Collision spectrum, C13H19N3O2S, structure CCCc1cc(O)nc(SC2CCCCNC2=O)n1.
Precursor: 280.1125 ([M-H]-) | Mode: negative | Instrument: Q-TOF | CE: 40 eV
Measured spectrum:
[203.120, 14]
[182.054, 6] <C8H10N2OS->
[182.050, 4]
[169.045, 100] <C7H9N2OS->
[153.068, 20]
[137.072, 23] <C7H9N2O->
[135.056, 11] <C7H7N2O->
